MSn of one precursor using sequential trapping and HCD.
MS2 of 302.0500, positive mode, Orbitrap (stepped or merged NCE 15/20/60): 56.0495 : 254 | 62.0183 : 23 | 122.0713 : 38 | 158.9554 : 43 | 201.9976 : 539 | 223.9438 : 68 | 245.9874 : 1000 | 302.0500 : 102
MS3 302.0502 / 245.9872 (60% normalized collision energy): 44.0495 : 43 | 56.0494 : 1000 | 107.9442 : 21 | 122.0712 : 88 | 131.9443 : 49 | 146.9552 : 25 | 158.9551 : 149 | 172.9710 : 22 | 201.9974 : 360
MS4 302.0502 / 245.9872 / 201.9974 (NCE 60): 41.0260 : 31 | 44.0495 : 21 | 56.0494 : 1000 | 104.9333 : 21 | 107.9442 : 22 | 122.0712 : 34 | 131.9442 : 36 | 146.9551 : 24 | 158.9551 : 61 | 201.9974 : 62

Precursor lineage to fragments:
C11H17BrN3O2+, minus C4H8 gives C7H9BrN3O2+, minus CO2 gives C6H9BrN3+
Adduct	[M+H]+
Formula	C11H16BrN3O2
Smiles	Brc1cnc2n1CCN(C(=O)OC(C)(C)C)C2
